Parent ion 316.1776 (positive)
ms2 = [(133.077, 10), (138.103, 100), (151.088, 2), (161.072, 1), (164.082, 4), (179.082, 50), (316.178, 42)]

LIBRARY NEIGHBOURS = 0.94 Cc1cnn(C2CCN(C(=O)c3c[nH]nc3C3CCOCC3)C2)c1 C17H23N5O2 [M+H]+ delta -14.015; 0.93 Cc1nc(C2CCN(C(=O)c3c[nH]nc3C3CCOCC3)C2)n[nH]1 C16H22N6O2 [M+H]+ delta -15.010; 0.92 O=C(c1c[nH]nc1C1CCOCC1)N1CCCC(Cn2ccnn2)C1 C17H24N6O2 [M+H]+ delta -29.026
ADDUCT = [M+H]+
NEUTRAL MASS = 315.1695
FORMULA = C16H21N5O2
FRAGMENTS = 179.082 C9H11N2O2+; 164.082 C8H10N3O+; 138.103 C7H12N3+; 133.077 C8H9N2+
GROUPS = amide; pyrrolidine; pyrazole
NAME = 3-(oxan-4-yl)-4-[3-(1H-pyrazol-1-yl)pyrrolidine-1-carbonyl]-1H-pyrazole
SMILES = O=C(c1c[nH]nc1C1CCOCC1)N1CCC(n2cccn2)C1
INSTRUMENT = Bruker timsTOF Pro 2
COLLISION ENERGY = 20 eV
CCS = 169.2
